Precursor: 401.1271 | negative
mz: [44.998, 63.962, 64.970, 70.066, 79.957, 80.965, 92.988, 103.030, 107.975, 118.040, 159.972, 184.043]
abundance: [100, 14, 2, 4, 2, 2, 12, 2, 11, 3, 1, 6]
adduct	[M+HCOO]-
neutral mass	356.1307
formula	C18H20N4O2S
fragments	184.043 C8H10NO2S-, 92.988 CH3NO2S-, 70.066 C4H8N-, 63.962 O2S-
smiles	CN(C1CCN(c2ccc(C#N)nc2)C1)S(=O)(=O)Cc1ccccc1
instrument	Orbitrap ID-X
collision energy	60% (normalized)
